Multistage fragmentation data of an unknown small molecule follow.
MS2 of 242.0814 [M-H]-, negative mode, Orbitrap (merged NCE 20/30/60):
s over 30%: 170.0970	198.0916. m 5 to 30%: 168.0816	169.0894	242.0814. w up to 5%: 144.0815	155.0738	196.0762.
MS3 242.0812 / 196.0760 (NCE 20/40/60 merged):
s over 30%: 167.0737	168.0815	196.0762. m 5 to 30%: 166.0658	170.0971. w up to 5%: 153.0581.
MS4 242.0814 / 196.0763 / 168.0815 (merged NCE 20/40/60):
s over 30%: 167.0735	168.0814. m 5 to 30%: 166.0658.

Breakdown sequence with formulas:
C14H12NO3-, minus CH2O2 gives C13H10NO-, minus CO gives C12H10N-
- Which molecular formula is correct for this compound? C14H13NO3
- SMILES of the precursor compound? Cc1ccc(-n2cc(C(=O)O)ccc2=O)cc1C
